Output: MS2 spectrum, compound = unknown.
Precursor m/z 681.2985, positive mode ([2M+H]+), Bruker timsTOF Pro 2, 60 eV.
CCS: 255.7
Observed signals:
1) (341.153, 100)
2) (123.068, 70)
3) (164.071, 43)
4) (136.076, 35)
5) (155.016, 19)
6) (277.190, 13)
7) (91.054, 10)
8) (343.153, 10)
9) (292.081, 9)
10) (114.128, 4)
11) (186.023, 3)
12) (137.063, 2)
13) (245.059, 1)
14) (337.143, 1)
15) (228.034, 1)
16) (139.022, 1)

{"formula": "C16H24N2O4S", "smiles": "Cn1ccc(CS(=O)(=O)CC(=O)NCC2CCCCC2)cc1=O"}
